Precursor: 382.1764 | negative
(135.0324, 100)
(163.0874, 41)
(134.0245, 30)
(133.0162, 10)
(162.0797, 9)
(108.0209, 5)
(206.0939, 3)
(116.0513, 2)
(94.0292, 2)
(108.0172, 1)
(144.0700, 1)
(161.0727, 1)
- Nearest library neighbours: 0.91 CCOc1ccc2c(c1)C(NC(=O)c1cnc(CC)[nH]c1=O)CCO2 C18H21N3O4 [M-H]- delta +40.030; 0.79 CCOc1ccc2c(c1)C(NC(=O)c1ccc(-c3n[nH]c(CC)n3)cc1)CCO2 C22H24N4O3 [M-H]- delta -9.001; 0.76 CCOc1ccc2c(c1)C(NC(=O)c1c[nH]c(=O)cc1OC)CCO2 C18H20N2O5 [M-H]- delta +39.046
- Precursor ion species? [M-H]-
- Which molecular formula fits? C21H25N3O4
- Fragmentation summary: 163.0874 C9H11N2O-, 162.0797 C9H10N2O-, 135.0324 C7H5NO2-, 134.0245 C7H4NO2-, 133.0162 C7H3NO2-
- Groups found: amide, benzene ring, pyrrolidine
- Molecular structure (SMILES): CCOc1ccc2c(c1)C(NC(=O)c1c[nH]c(C(=O)N3CCCC3)c1)CCO2
- Instrument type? Bruker timsTOF Pro 2
- Energy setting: 60 eV
- Collision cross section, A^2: 218.5
